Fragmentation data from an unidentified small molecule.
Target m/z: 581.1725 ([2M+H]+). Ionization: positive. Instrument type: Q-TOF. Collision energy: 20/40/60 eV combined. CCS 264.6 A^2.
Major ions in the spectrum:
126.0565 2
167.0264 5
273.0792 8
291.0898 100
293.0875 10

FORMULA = C15H15ClN2O2
NAME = 2-chloro-4,5-dimethyl-N-(5-methyl-6-oxo-1,6-dihydropyridin-3-yl)benzamide
SMILES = Cc1cc(Cl)c(C(=O)Nc2c[nH]c(=O)c(C)c2)cc1C
